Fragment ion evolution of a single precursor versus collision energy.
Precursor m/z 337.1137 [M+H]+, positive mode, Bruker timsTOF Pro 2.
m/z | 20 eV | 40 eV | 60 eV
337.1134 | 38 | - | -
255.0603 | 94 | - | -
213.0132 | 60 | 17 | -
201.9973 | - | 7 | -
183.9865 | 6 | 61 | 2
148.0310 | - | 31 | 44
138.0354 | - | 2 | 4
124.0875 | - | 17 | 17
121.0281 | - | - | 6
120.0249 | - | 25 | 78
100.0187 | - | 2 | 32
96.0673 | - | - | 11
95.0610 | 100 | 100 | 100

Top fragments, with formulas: 255.0603 C11H12FN2O2S+; 213.0132 C8H6FN2O2S+; 183.9865 C7H3FNO2S+; 124.0875 C6H10N3+; 120.0249 C7H3FN+; 100.0187 C7H2N+
Chemical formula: C15H17FN4O2S
Enter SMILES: CCCN(Cc1cnn(C)c1)S(=O)(=O)c1cccc(F)c1C#N
